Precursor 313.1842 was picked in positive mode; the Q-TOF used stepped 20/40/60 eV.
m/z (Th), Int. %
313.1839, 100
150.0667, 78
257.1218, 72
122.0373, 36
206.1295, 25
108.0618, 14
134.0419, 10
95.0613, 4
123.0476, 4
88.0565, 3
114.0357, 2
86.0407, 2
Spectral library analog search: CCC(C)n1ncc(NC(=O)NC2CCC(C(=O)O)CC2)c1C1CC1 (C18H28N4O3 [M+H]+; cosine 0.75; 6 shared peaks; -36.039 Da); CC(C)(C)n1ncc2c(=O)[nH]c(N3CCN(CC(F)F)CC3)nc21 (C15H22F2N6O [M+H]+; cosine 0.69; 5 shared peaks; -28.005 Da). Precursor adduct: [M+H]+. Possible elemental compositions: C14H29FO4S (-0.4 ppm), C15H22F2N4O (+2.4 ppm), C16H31Cl2F (-5.6 ppm), C9H25ClN8O2 (-6.3 ppm); 23 CHNOPSFCl formulas within 10 ppm. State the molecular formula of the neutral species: C15H22F2N4O. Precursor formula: C15H23F2N4O+. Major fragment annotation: 257.1218 C11H15F2N4O+, 206.1295 C11H16N3O+, 150.0667 C7H8N3O+, 134.0419 C5H6F2NO+, 108.0618 C4H8F2N+. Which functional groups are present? urea; pyrrolidine; pyrazole. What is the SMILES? CCC(C)n1ncc(NC(=O)N2CCC(F)(F)C2)c1C1CC1. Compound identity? N-[1-(butan-2-yl)-5-cyclopropyl-1H-pyrazol-4-yl]-3,3-difluoropyrrolidine-1-carboxamide.
